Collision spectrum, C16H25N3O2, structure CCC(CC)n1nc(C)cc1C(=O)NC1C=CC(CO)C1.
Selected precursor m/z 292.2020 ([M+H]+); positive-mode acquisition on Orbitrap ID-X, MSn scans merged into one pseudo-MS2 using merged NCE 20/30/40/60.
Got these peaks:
- abundant, > 30 %: 109.0396 127.0502
- less abundant, 5–30 %: 53.0386 54.0338 126.0659
- low abundance, ≤ 5 %: 42.0339 53.0022 79.0542
